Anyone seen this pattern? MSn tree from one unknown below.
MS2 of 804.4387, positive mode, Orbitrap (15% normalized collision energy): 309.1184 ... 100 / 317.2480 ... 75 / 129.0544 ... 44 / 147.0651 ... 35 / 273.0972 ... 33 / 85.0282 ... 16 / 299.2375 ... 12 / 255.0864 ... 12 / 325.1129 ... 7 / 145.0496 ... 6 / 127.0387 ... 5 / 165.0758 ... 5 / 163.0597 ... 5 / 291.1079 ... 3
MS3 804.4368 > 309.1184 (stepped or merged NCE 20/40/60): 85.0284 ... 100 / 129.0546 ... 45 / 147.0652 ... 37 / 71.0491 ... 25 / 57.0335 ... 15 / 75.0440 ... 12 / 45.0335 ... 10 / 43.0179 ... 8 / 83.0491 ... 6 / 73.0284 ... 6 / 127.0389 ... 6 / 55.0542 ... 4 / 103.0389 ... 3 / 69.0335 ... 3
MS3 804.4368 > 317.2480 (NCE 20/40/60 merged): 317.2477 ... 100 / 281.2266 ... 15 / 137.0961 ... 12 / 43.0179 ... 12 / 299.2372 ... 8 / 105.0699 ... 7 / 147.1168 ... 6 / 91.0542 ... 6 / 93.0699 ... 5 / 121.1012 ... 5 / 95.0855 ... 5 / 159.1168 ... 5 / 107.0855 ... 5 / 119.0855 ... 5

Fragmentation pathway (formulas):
C39H66NO16+ -(C27H45NO7)-> C12H21O9+
C39H66NO16+ -(C18H33NO14)-> C21H33O2+
{"adduct": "[M+NH4]+", "formula": "C39H62O16", "smiles": "CC(=O)C1=CCC2C3CCC4CC(OC5OC(CO)C(OC6OC(C)C(O)C(O)C6O)C(O)C5OC5OC(CO)C(O)C(O)C5O)CCC4(C)C3CCC12C"}
